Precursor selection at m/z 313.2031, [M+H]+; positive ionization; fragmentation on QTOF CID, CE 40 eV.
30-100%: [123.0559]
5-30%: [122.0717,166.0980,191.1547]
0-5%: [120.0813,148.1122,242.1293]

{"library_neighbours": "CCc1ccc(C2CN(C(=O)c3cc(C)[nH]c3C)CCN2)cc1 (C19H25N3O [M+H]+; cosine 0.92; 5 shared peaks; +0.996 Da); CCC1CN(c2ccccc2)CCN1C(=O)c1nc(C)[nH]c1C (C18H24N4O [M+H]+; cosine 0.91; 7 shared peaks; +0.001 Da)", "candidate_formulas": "C15H25FN4O2 (-1.1 ppm), C18H24N4O (+2.6 ppm), C13H24F4N4 (+6.8 ppm), C14H30ClFN2O2 (-6.9 ppm); 19 CHNOPSFCl formulas within 10 ppm", "formula": "C18H24N4O", "smiles": "CCC1CN(c2ccccc2)CCN1C(=O)c1n[nH]c(C)c1C"}
